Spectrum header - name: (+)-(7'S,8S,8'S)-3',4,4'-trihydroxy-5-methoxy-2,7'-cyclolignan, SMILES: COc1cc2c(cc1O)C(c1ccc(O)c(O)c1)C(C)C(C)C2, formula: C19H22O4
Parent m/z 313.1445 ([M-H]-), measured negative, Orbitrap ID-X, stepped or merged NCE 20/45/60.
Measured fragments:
strong (>30%): 241.0497 313.1425
medium (5-30%): 109.0294 193.0864 242.0574 298.1193
weak (<5%): 148.0528 173.0605 212.0473 213.0551 224.0472 225.0549 240.0419 281.1169 297.1115
